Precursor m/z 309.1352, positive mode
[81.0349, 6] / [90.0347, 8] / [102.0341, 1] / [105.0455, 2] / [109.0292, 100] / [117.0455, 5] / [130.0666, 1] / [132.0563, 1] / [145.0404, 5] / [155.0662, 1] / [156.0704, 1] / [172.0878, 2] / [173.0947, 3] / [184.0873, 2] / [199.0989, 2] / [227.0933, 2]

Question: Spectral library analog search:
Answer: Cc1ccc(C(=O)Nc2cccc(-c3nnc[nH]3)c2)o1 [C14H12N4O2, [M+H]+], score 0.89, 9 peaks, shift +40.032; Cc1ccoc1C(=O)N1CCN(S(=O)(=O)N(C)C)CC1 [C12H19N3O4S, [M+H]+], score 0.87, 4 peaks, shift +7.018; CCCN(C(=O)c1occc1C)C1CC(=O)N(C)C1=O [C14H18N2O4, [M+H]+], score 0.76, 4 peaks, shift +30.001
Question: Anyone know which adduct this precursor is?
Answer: [M+H]+
Question: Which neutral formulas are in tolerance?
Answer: C17H16N4O2 (+1.9 ppm), C11H18F2N4O4 (-5.5 ppm), C14H22F2O3S (+7.0 ppm); 37 CHNOPSFCl formulas within 10 ppm
Question: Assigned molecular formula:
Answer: C17H16N4O2
Question: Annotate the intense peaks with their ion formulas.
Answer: 109.0292 C6H5O2+; 90.0347 C6H4N+; 81.0349 C5H5O+
Question: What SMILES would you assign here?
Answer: Cc1ccoc1C(=O)Nc1cccc(-c2nc(C3CC3)n[nH]2)c1
Question: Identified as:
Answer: N-[3-(3-cyclopropyl-1H-1,2,4-triazol-5-yl)phenyl]-3-methylfuran-2-carboxamide
Question: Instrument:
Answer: Bruker timsTOF Pro 2
Question: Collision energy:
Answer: 60 eV
Question: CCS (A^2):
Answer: 181.0
